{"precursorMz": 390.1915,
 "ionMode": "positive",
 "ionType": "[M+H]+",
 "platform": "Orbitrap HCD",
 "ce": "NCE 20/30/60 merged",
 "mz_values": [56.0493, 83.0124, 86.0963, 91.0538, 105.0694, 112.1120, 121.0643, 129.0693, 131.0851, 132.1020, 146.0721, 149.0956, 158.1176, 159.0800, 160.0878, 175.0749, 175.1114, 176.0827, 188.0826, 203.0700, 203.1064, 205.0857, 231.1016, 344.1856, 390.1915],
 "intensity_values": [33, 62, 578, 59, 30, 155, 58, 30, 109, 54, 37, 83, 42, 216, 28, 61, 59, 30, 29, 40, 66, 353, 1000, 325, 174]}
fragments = 231.1016 C14H15O3+; 205.0857 C12H13O3+; 86.0963 C5H12N+
diagnostic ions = 86.0963 = leucine/isoleucine immonium
formula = C21H27NO6
class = Organic acids and derivatives / Carboxylic acids and derivatives
groups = carboxylic acid; amide; benzene ring
smiles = Cc1c(C)c2ccc(OC(C)C(=O)NC(CC(C)C)C(=O)O)c(C)c2oc1=O
